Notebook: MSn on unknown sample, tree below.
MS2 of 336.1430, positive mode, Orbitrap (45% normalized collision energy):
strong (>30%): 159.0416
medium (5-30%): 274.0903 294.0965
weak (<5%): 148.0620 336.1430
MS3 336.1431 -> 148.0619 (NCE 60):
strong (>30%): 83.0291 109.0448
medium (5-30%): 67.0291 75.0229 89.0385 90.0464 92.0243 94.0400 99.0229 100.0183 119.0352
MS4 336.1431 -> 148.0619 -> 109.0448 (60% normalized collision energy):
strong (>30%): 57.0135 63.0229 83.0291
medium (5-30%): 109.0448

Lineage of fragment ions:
C16H17F3N5+ -(C10H11F3)-> C6H6N5+
What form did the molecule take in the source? [M+H]+
Formula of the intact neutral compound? C16H16F3N5
What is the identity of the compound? Longdaysin
Annotation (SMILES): CC(C)n1cnc2c(NCc3cccc(C(F)(F)F)c3)ncnc21
